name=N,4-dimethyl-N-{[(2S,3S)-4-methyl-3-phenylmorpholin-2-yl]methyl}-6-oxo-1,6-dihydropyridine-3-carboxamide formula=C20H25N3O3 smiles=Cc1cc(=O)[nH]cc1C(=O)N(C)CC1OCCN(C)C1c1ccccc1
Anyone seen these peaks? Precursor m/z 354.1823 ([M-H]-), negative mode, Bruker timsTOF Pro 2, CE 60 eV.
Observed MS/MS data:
105.0449 | 27; 107.0377 | 999; 122.0603 | 37; 135.0335 | 75; 136.0417 | 91; 136.0778 | 31; 149.0365 | 57; 149.0494 | 119; 161.0367 | 22; 162.0432 | 42; 163.0528 | 130; 164.0726 | 79; 177.0670 | 923; 189.0678 | 83
